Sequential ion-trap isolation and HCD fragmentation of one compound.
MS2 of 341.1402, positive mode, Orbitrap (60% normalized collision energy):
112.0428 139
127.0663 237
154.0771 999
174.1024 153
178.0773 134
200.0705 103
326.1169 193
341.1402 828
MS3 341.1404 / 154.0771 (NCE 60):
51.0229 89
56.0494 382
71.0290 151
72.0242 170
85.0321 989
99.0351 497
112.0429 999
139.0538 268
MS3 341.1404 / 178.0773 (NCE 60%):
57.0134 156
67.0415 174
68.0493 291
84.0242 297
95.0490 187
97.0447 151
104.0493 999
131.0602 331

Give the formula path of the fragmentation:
C18H18FN4O2+, minus C11H9NO2 gives C7H9FN3+
C18H18FN4O2+, minus C9H9NO2 gives C9H9FN3+
Adduct	[M+H]+
Formula	C18H17FN4O2
Name	5-(6-ethyl-5-fluoropyrimidin-4-yl)-2-phenyl-octahydropyrrolo[3,4-c]pyrrole-1,3-dione
Smiles	CCc1ncnc(N2CC3C(=O)N(c4ccccc4)C(=O)C3C2)c1F
